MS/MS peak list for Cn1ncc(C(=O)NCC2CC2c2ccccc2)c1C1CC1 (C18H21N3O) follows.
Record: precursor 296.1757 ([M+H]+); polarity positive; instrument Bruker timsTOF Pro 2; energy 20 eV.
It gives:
productMz = [121.0749, 131.0862, 132.0912, 149.0718, 178.0974, 296.1721]
rel_int = [197, 288, 201, 1000, 125, 183]
annotation = ["C7H9N2+", "C10H11+", "", "C8H9N2O+", "C9H12N3O+", ""]
